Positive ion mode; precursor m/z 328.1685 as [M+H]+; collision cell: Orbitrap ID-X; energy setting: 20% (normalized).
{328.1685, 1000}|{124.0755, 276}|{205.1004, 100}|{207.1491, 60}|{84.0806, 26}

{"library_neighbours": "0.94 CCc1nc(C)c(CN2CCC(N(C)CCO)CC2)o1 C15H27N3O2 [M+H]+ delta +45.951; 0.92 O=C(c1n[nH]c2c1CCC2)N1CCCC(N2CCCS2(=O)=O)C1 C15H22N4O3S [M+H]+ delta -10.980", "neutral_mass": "327.1617", "formula": "C15H25N3O3S", "smiles": "CC(C)c1ocnc1CN1CCCC(NS(=O)(=O)C2CC2)C1"}
